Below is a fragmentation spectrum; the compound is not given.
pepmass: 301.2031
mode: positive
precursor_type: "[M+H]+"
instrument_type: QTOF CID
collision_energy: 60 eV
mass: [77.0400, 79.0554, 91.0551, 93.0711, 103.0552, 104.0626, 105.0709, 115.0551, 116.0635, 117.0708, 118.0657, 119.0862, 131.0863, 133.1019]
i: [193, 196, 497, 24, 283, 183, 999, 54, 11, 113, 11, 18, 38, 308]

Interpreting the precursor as [M+H]+ gives M = 301.2031 - 1.0073, i.e. 300.1958 Da.
Of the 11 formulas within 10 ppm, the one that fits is C17H24N4O (+2.7 ppm, RDBE 8).
Identify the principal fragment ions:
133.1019 C10H13+, loss of C7H12N4O
105.0709 C8H9+, loss of C9H16N4O
103.0552 C8H7+, loss of C9H18N4O
91.0551 C7H7+, loss of C10H18N4O; benzyl/tropylium
79.0554 C6H7+, loss of C11H18N4O
Suggested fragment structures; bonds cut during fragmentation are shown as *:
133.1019 *Cc1cccc(CCC)c1
79.0554 *c1cccc(*)c1
Taken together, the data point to 1-[(3-propylphenyl)methyl]-3-[(1H-1,2,3-triazol-1-yl)methyl]pyrrolidin-3-ol (C17H24N4O; CCCc1cccc(CN2CCC(O)(Cn3ccnn3)C2)c1).
